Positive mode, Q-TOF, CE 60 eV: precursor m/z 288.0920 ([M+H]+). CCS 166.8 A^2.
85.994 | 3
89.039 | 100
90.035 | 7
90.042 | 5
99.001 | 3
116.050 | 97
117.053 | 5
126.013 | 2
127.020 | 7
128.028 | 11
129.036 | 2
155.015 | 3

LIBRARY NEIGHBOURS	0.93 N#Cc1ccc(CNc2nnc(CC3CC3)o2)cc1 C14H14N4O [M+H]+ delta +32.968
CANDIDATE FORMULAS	C8H17NO10 (-1.8 ppm), C13H19ClNO2P (+1.8 ppm), C13H13N5OS (+2.2 ppm), C9H18FNO6S (+2.9 ppm), C12H15ClFN3O2 (+3.6 ppm); 36 CHNOPSFCl formulas within 10 ppm
FORMULA	C13H13N5OS
FRAGMENTS	128.028 C4H6N3S+; 116.050 C8H6N+; 89.039 C7H5+
SMILES	Cc1nnc(SCc2ccc(C#N)cc2)n1CC(N)=O
